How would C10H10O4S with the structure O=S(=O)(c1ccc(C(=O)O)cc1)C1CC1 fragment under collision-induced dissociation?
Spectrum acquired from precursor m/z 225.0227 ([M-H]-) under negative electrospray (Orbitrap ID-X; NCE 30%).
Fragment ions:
63.9620; 3% = O2S-
105.0010; 37% = C3H5O2S-
141.0009; 28% = C6H5O2S-
181.0320; 100% = C9H9O2S-
225.0217; 5% = C10H9O4S-
